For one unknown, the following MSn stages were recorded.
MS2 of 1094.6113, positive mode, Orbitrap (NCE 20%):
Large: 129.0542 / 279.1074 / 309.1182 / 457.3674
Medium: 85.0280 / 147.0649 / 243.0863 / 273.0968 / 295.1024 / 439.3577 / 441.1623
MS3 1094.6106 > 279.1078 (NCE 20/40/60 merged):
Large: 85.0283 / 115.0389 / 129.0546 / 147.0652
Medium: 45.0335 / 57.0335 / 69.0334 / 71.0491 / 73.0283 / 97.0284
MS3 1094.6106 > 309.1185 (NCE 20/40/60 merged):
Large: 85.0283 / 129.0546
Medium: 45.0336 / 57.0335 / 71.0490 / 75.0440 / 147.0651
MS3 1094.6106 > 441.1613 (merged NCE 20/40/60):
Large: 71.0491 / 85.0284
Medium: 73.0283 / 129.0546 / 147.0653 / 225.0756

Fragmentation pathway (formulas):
C53H92NO22+ -(C42H73NO14)-> C11H19O8+
C53H92NO22+ -(C41H71NO13)-> C12H21O9+
Question: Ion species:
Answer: [M+NH4]+
Question: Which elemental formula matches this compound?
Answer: C53H88O22
Question: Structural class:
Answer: Prenol lipids / Triterpenoids
Question: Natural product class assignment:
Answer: Terpenoids; Triterpenoids
Question: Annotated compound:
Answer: ardisicrenoside A
Question: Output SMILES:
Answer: OC1C(CO)OC(OC2COC(OC3CCC4(C)C(CCC5(C)C4CCC46OCC7(CCC(C)(CO)CC74)C(O)CC56C)C3(C)C)C(OC3OC(CO)C(O)C(O)C3O)C2O)C(OC2OC(C)C(O)C(O)C2O)C1O
